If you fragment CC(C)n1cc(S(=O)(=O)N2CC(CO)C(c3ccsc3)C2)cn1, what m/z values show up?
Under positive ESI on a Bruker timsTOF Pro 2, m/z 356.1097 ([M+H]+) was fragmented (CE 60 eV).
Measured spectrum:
strong (>30%): 130.9917 [C3H3N2O2S+]
medium (5-30%): 83.0252 97.0116 [C5H5S+] 123.0272 [C7H7S+]
weak (<5%): 77.0400 79.0554 105.0707 115.0550 134.0193 [C8H6S+] 135.0266 [C8H7S+] 137.0431 [C8H9S+] 173.0393
Ion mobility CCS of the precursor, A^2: 181.8
